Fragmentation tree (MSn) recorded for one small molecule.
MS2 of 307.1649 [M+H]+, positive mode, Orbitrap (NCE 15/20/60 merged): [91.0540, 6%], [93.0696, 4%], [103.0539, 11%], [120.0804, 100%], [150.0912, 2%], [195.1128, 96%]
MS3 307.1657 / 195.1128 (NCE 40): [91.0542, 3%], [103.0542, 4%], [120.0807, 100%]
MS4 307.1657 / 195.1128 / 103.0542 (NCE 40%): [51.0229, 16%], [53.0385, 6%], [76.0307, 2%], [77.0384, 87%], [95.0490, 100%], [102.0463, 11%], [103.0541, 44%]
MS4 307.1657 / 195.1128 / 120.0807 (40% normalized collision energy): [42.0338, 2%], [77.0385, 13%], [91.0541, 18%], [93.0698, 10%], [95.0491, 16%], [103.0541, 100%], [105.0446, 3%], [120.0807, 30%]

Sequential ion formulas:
C16H23N2O4+, minus C6H8O2 gives C10H15N2O2+, minus C2H8N2O2 gives C8H7+
C16H23N2O4+, minus C6H8O2 gives C10H15N2O2+, minus C2H5NO2 gives C8H10N+
{"formula": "C16H22N2O4", "smiles": "NC(=O)C(O)C(Cc1ccccc1)NC(=O)OC1CCCC1"}
